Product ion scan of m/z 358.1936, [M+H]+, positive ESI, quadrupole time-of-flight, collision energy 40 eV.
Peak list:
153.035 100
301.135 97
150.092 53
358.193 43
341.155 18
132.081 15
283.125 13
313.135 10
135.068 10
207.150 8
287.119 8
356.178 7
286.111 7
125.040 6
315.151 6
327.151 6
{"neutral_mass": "357.1853", "precursor_ion": "C20H25FN3O2+", "fragments": "341.155 C19H20FN3O2+; 301.135 C17H18FN2O2+; 153.035 C8H6FO2+", "formula": "C20H24FN3O2", "rdbe": "10", "groups": "amide; methoxy; tertiary amine; aniline nitrogen; benzene ring; piperazine; aryl fluoride", "smiles": "COc1cccc(C(=O)Nc2cc(C)cc(N3CCN(C)CC3)c2)c1F"}
